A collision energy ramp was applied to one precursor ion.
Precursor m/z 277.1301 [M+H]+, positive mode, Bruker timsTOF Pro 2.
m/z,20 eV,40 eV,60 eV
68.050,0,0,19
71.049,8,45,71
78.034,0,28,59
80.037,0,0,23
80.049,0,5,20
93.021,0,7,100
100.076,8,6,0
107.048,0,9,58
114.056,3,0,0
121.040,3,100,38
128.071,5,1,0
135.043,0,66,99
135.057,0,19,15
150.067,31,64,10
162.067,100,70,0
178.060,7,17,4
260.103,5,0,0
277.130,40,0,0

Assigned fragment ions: 178.060 C8H8N3O2+; 162.067 C8H8N3O+; 150.067 C7H8N3O+; 135.057 C7H7N2O+; 121.040 C6H5N2O+; 80.049 C5H6N+; 80.037 C4H4N2+; 78.034 C5H4N+
Based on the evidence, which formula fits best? C13H16N4O3
Connectivity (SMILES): C1CC(CN)C(c2nc(-c3ccncc3OC)no2)O1
